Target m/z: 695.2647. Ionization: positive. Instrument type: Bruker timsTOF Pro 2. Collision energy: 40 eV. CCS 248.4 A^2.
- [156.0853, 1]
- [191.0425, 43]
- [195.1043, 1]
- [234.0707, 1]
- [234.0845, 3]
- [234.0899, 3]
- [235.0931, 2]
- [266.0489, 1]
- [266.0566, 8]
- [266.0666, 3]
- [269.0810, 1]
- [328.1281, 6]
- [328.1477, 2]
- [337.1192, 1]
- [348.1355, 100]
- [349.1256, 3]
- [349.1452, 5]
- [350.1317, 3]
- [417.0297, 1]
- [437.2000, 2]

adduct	[2M+H]+
formula	C15H20F3N3OS
fragments	348.1355 C15H21F3N3OS+, 266.0566 C9H11F3N3OS+, 191.0425 C7H6F3N2O+
smiles	C(F)(F)(F)c1nn(CC)cc1C(=O)N1CCSC2CCCCC21
